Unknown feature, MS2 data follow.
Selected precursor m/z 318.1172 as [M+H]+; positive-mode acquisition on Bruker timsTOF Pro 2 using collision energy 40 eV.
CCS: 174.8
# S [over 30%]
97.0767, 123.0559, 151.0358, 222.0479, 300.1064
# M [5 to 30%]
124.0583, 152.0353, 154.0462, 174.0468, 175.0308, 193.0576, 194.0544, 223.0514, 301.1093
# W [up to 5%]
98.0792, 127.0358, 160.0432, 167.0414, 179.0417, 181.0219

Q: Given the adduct [M+H]+, what is the neutral mass? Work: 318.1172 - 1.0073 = 317.1099 Da.
Formula: C15H13F2N5O, +3.5 ppm, RDBE 11 (one of 46 candidates at 10 ppm).
Product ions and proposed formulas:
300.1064 C15H12F2N5+, loss of water (H2O)
222.0479 C10H6F2N3O+, loss of C5H8N2
194.0544 C9H6F2N3+, loss of C6H8N2O
123.0559 C6H7N2O+, loss of C9H7F2N3
97.0767 C5H9N2+, loss of C10H5F2N3O
Best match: Cc1cc(C(=O)Nc2cc(-c3c(F)cccc3F)[nH]n2)n(C)n1 [C15H13F2N5O]
